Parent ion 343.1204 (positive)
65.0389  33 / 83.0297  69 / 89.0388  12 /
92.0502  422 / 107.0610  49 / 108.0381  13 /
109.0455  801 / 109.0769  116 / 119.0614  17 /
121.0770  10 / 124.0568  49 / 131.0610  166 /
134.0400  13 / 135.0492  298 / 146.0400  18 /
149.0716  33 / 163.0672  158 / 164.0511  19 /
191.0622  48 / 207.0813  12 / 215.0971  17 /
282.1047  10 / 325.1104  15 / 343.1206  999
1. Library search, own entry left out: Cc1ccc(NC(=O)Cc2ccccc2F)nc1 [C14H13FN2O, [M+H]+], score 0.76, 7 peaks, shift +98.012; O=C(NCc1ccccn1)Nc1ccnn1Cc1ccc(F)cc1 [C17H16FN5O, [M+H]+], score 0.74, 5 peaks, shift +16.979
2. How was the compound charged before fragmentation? [M+H]+
3. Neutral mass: 342.1128
4. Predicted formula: C17H15FN4O3
5. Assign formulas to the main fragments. 191.0622 C10H8FN2O+, 163.0672 C9H8FN2+, 109.0455 C7H6F+
6. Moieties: amide, benzene ring, pyridine, aryl fluoride
7. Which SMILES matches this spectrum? O=C(Cn1c(Cc2ccc(F)cc2)noc1=O)NCc1ccccn1
8. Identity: 2-{3-[(4-fluorophenyl)methyl]-5-oxo-4,5-dihydro-1,2,4-oxadiazol-4-yl}-N-[(pyridin-2-yl)methyl]acetamide
9. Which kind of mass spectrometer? Bruker timsTOF Pro 2
10. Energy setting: stepped 20/40/60 eV
11. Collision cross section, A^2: 176.0
